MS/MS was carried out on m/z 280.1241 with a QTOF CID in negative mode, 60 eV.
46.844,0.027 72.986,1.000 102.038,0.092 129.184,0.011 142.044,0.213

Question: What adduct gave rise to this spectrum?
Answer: [M-H]-
Question: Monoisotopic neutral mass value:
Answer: 281.1310
Question: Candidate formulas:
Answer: C12H19N5OS (+1.2 ppm), C9H17F6N3 (-4.6 ppm), C17H16FN3 (-5.2 ppm), C13H20N3O2P (+7.3 ppm); 18 CHNOPSFCl formulas within 10 ppm
Question: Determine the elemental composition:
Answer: C12H19N5OS
Question: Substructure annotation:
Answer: tertiary amine, urea
Question: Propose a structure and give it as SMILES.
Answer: CC(C)c1nnc(NC(=O)NCCN2CC=CC2)s1
